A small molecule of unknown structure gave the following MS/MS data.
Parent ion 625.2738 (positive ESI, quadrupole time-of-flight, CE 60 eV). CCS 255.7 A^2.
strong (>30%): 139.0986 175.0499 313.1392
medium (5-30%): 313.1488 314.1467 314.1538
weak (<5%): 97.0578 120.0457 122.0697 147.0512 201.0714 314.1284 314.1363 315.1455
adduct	[2M+H]+
neutral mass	312.1335
precursor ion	C30H33N12O4+
fragments	175.0499 C9H7N2O2+; 139.0986 C6H11N4+
formula	C15H16N6O2
groups	amide; furan; pyrazole
smiles	Cc1ccc(-c2cc(C(=O)N3CCn4c(C)nnc4C3)[nH]n2)o1
name	5-{3-methyl-5H,6H,7H,8H-[1,2,4]triazolo[4,3-a]pyrazine-7-carbonyl}-3-(5-methylfuran-2-yl)-1H-pyrazole
